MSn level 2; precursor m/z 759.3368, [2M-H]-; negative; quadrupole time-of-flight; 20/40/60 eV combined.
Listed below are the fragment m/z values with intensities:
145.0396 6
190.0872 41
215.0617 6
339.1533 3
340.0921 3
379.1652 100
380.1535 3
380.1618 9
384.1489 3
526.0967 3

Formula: C20H23F3N2O2. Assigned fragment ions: 190.0872 C11H12NO2-. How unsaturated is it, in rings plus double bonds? 9. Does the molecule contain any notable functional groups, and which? alcohol; urea; benzene ring; trifluoromethyl. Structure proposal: CC(NC(=O)NCC(O)CCc1ccccc1)c1ccc(C(F)(F)F)cc1.
